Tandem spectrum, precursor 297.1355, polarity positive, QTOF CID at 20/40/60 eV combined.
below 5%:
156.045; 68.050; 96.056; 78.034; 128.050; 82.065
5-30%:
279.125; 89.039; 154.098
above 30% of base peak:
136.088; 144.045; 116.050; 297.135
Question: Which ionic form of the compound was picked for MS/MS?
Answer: [M+H]+
Question: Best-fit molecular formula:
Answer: C16H16N4O2
Question: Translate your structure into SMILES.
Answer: Cc1nnc(COC(=O)c2cccc3cc[nH]c23)n1C1CC1
